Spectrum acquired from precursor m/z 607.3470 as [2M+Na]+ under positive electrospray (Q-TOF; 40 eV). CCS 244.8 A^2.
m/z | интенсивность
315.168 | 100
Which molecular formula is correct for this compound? C16H24N2O3
Identify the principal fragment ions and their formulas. 315.168 C16H24N2NaO3+
